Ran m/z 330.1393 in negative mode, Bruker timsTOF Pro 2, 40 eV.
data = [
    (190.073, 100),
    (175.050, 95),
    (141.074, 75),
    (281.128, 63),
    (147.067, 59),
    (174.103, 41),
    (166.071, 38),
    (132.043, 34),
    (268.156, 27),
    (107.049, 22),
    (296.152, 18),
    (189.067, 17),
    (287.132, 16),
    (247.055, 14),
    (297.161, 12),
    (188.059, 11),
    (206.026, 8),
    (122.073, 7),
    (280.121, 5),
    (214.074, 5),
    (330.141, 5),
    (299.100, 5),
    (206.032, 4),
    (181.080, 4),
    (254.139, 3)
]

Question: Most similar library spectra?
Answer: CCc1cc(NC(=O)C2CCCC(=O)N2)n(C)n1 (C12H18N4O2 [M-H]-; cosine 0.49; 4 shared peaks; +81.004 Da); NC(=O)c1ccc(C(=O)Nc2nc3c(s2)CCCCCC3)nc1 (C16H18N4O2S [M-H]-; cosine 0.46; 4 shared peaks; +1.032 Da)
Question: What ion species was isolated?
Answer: [M-H]-
Question: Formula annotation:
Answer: C16H21N5OS
Question: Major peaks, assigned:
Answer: 247.055 C10H9N5OS-; 166.071 C9H12NS-; 147.067 C7H7N4-
Question: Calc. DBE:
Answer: 9
Question: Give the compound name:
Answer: 3-(5-cyclohexyl-1,3-thiazol-2-yl)-1-methyl-1-[(pyrazin-2-yl)methyl]urea
Question: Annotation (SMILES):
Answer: CN(Cc1cnccn1)C(=O)Nc1ncc(C2CCCCC2)s1
